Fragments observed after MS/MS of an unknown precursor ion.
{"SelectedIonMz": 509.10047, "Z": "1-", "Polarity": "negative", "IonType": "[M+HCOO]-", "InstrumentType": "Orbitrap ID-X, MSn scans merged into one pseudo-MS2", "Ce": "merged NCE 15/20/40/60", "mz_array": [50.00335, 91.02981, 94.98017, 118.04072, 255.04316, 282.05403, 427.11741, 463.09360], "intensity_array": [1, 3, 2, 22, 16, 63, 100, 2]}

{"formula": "C22H18Cl2N8", "groups": "nitrile, benzene ring, pyridine, imidazole, pyrimidine, aryl chloride", "smiles": "Cc1cnc(-c2cnc(NCCNc3ccc(C#N)cn3)nc2-c2ccc(Cl)cc2Cl)[nH]1"}
